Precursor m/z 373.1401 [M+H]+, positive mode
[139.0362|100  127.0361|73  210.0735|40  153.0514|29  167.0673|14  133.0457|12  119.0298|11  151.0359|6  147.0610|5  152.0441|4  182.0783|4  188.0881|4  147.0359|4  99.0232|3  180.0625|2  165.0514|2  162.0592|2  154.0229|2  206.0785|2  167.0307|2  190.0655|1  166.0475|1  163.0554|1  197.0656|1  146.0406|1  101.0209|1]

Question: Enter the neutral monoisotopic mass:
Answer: 372.1319
Question: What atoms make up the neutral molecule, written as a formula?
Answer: C17H22F2N2O3S
Question: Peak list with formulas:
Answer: 210.0735 C11H10F2NO+, 139.0362 C8H5F2+, 127.0361 C7H5F2+
Question: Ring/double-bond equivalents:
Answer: 7
Question: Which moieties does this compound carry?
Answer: amide; sulfone; tertiary amine; benzene ring; aryl fluoride
Question: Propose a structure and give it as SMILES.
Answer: O=C(NCCN1CCS(=O)(=O)CC1)C1(c2ccc(F)cc2F)CCC1
Question: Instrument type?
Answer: Bruker timsTOF Pro 2
Question: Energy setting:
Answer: 60 eV
Question: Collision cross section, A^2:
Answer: 186.0
